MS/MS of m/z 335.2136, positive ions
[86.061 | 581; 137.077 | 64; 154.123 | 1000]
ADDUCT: [M+H]+
FORMULA: C19H27FN2O2
SMILES: Cc1cc(F)ccc1CCNC(=O)C1COCCN1C1CCCC1
INSTRUMENT: Bruker timsTOF Pro 2
COLLISION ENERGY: 40 eV
CCS: 176.7
